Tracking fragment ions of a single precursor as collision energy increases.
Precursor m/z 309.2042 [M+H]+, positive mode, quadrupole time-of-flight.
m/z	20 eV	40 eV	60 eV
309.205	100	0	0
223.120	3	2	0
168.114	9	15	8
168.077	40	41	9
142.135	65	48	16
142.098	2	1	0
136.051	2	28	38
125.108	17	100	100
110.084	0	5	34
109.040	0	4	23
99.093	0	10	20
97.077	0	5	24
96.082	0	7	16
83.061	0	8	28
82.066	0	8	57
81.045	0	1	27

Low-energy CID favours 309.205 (C14H25N6O2+), whereas high-energy CID favours 125.108 (C7H13N2+).
- Product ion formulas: 168.114 C8H14N3O+; 168.077 C7H10N3O2+; 142.135 C7H16N3+; 136.051 C6H6N3O+; 125.108 C7H13N2+; 110.084 C6H10N2+; 109.040 C5H5N2O+; 99.093 C5H11N2+
- Identify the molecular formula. C14H24N6O2
- Suggested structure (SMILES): COCCn1cc(NC(=O)NCC2CN3CCN2CC3)cn1
